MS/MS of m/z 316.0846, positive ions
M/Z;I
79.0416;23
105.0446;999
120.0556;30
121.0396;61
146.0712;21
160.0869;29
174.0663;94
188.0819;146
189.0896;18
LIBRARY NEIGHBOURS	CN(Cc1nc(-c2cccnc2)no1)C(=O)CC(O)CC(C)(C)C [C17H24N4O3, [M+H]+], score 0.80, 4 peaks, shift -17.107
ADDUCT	[M+H]+
CANDIDATE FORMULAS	C15H14N3O3P (+0.1 ppm), C16H14ClN3O2 (-0.4 ppm), C8H18ClN5O4S (+1.7 ppm); 24 CHNOPSFCl formulas within 5 ppm
FORMULA	C16H14ClN3O2
FRAGMENTS	188.0819 C10H10N3O+; 174.0663 C9H8N3O+; 120.0556 C6H6N3+
SMILES	CC(C)(Oc1ccc(Cl)cc1)c1nc(-c2ccncc2)no1
INSTRUMENT	Orbitrap ID-X
COLLISION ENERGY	NCE 60%
